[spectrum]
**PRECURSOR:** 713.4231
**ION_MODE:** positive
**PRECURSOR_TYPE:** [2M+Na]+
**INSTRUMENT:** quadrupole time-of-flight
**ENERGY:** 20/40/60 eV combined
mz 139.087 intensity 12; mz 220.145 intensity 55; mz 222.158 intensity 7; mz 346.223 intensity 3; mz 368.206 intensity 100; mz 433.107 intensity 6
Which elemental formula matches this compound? C18H27N5O2. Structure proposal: CC(C)(C)c1nc(CN2CCCCC2c2nnc(C3CCC3)o2)no1. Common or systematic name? 1-[(5-tert-butyl-1,2,4-oxadiazol-3-yl)methyl]-2-(5-cyclobutyl-1,3,4-oxadiazol-2-yl)piperidine.
